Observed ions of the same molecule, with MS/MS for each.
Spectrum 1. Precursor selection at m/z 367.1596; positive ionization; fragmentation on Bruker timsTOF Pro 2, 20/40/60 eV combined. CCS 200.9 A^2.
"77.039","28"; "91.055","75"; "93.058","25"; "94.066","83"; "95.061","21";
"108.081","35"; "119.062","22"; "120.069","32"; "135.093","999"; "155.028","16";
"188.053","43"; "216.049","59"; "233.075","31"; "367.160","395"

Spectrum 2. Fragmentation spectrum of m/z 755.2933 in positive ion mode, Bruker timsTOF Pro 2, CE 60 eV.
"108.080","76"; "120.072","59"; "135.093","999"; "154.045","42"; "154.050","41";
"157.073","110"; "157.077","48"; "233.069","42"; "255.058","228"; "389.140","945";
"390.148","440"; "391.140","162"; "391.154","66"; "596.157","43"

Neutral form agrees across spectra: 366.1523 from 367.1596 as [M+H]+, 366.1520 from 755.2933 as [2M+Na]+.
Which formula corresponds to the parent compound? C20H22N4OS
Assign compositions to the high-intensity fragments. from the [2M+Na]+ precursor, 255.058 C14H11N2OS+, 157.073 C8H10N2Na+, 135.093 C8H11N2+, 108.080 C7H10N+
What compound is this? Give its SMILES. Cc1nc(Cc2ccccc2)sc1C(=O)NC1CCCc2nn(C)cc21
